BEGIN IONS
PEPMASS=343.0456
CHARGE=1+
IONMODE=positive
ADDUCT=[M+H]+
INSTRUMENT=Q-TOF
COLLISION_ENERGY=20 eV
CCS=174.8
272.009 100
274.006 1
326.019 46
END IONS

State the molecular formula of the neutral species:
C13H15ClN4OS2
Putative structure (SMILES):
Cc1cc(C)c(Nc2nnc(SCCC(N)=O)s2)c(Cl)c1
Name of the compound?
3-({5-[(2-chloro-4,6-dimethylphenyl)amino]-1,3,4-thiadiazol-2-yl}sulfanyl)propanamide
